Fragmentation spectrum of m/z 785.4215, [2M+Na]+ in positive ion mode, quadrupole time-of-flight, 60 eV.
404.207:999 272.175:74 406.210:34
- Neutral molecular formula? C21H27N5O2
- Fragment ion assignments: 404.207 C21H27N5NaO2+; 272.175 C16H22N3O+
- Compound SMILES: O=C1C(N2CCN(Cc3nnc(C4CC4)o3)CC2)CCCN1c1ccccc1
- Substance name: 3-{4-[(5-cyclopropyl-1,3,4-oxadiazol-2-yl)methyl]piperazin-1-yl}-1-phenylpiperidin-2-one
